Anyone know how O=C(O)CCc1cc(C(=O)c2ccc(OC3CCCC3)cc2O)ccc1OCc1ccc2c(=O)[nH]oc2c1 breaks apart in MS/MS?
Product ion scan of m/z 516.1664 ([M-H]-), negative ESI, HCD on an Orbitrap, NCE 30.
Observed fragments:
MZ: 121.0656 | h: 0.024 | id: C8H9O-
MZ: 134.0244 | h: 0.066 | id: C7H4NO2-
MZ: 147.0448 | h: 0.029 | id: C9H7O2-
MZ: 164.0349 | h: 0.154 | id: C8H6NO3-
MZ: 165.0553 | h: 0.048 | id: C9H9O3-
MZ: 221.0811 | h: 0.024
MZ: 268.0972 | h: 0.046 | id: C16H14NO3-
MZ: 283.0603 | h: 0.028 | id: C16H11O5-
MZ: 312.0868 | h: 0.052 | id: C17H14NO5-
MZ: 351.1224 | h: 1.000 | id: C21H19O5-
MZ: 369.1331 | h: 0.559 | id: C21H21O6-
MZ: 516.1653 | h: 0.024 | id: C29H26NO8-
